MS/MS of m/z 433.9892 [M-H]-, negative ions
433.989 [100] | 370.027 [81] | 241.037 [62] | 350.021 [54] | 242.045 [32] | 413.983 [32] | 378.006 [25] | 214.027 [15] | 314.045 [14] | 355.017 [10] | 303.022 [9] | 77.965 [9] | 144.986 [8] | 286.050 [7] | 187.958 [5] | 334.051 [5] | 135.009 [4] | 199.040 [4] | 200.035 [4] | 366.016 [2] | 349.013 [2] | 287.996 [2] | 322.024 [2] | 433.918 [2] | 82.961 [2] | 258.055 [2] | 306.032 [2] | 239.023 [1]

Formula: C19H11ClFNO6S
Rdbe: 14
Smiles: O=c1c2c(O)cccc2oc2cc(NS(=O)(=O)c3cccc(Cl)c3F)cc(O)c12
Name: PGAM1-IN-1
Instrument: Orbitrap ID-X
Collision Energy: NCE 45%
